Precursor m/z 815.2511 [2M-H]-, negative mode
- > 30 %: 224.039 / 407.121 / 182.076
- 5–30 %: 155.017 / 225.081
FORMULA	C18H24N4O3S2
PRECURSOR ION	C36H47N8O6S4-
SMILES	O=C(NCCS(=O)(=O)Cc1ccccc1)Nc1nnc(C2CCCCC2)s1
INSTRUMENT	Bruker timsTOF Pro 2
COLLISION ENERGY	40 eV
CCS	283.0
